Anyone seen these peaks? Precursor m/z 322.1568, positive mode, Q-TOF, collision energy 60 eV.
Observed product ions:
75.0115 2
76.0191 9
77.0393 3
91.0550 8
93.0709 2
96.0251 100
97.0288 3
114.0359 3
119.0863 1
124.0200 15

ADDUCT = [M+H]+
FORMULA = C16H20FN3O3
SMILES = C1CC(C(N)=O)OC1C1CCN(C(=O)c2ccc(F)cn2)CC1
